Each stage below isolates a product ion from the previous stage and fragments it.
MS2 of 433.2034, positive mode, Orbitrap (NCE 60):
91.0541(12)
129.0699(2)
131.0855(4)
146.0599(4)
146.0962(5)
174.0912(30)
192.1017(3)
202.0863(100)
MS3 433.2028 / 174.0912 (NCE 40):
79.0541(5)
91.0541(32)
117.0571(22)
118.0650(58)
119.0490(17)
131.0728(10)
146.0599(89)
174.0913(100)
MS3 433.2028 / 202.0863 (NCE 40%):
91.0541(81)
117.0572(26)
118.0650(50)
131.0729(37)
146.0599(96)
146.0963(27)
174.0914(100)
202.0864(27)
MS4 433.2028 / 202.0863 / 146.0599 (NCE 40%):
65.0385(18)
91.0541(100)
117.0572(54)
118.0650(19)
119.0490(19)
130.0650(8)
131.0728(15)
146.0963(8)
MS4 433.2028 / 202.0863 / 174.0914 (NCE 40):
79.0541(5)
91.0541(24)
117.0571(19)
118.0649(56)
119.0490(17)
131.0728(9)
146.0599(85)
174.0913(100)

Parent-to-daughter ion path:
C25H26FN4O2+, minus C14H14FN3O gives C11H12NO+
C25H26FN4O2+, minus C13H14FN3 gives C12H12NO2+, minus C3H4O gives C9H8NO+
C25H26FN4O2+, minus C13H14FN3 gives C12H12NO2+, minus CO gives C11H12NO+
ADDUCT: [M+H]+
FORMULA: C25H25FN4O2
SMILES: Cc1ccc(C(=O)N2CCCn3nc(-c4ccc(F)cc4)cc3C2)cc1N1CCCC1=O
